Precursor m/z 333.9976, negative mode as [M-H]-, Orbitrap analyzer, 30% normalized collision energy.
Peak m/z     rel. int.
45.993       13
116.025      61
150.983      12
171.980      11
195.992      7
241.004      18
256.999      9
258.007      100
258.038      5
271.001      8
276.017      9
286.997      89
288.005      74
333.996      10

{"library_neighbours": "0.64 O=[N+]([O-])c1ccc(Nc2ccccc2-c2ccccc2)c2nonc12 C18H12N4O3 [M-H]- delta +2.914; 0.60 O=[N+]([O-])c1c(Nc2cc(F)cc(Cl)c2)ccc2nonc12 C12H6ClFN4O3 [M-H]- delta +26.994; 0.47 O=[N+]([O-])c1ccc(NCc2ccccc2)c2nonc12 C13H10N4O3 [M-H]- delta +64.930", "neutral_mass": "335.0057", "formula": "C12H6ClN5O5", "fragments": "288.005 C12H5ClN4O3-; 286.997 C12H4ClN4O3-; 258.007 C12H5ClN3O2-", "smiles": "O=[N+]([O-])c1cc(Nc2ccc3nonc3c2[N+](=O)[O-])ccc1Cl", "name": "HIF-2alpha-IN-3"}
